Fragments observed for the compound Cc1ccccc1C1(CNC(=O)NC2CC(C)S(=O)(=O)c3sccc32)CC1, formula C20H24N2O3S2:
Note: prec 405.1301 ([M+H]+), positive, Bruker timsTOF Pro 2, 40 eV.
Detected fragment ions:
mz,intensity,formula
136.0347,100,C8H8S+
162.1286,86,C11H16N+
137.0423,65,C8H9S+
156.9785,35,C6H5OS2+
145.1019,29,C11H13+
135.0271,21,C8H7S+
117.0706,20,C9H9+
157.9747,19,C5H4NOS2+
105.0707,11,C8H9+
218.0312,11,C8H12NO2S2+
201.0048,8,C8H9O2S2+
91.0549,5,C7H7+
139.9755,5,C6H4S2+
128.9836,3,C5H5S2+
103.0543,3,C8H7+
97.0111,3,C5H5S+
130.0784,3,C10H10+
154.9994,3,C7H7S2+
115.0545,2,C9H7+
139.9632,2,C5H2NS2+
Collision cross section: 188.1
